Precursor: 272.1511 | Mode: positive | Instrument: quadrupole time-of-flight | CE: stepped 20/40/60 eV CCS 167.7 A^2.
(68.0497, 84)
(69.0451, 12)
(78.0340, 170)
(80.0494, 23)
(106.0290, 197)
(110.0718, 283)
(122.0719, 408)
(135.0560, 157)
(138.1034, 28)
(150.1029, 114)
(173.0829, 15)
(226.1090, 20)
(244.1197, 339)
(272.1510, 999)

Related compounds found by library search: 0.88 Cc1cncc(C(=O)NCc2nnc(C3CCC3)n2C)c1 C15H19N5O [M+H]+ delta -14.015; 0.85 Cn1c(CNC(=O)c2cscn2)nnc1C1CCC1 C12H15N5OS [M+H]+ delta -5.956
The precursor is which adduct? [M+H]+
Which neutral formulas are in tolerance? C14H17N5O (+1.9 ppm), C13H22ClN3O (-4.9 ppm), C9H17F4N5 (+6.7 ppm); 14 CHNOPSFCl formulas within 10 ppm
Best-fit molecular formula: C14H17N5O
Resolved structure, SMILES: c1(C(=O)NCc2nnc(C3CCC3)n2C)ccncc1
